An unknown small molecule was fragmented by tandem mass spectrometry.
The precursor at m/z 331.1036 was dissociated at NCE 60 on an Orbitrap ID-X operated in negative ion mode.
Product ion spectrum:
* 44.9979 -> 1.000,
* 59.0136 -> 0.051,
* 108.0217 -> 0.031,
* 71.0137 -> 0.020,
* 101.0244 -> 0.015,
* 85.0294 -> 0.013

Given [M+HCOO]-, one obtains M = 331.1036 - 44.9982 = 286.1054 Da.
Q: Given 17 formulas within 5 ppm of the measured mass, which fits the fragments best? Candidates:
C9H14F4N4O2 +0.4 ppm, 100%
C13H18O7 +0.5 ppm, 100%
C14H22O2S2 -2.5 ppm, 100%
C14H14N4O3 -4.2 ppm, 100%
Tie-break: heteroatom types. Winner C13H18O7 (+0.5 ppm, RDBE 5); runner-up C14H22O2S2 needs more element kinds.
Proposed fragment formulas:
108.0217 C6H4O2-, loss of C8H15O7
59.0136 C2H3O2-, loss of C12H16O7; acetate or sugar cross-ring ion
44.9979 CHO2-, loss of C13H18O7
Q: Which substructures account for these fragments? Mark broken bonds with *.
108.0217 *Oc1ccc(O*)cc1
The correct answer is Methylarbutin, C13H18O7, SMILES c1(OC)ccc(OC2OC(CO)C(O)C(O)C2O)cc1.
Which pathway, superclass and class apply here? Shikimates and Phenylpropanoids; Phenylpropanoids (C6-C3); Cinnamic acids and derivatives
Which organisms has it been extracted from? Arctostaphylos uva-ursi
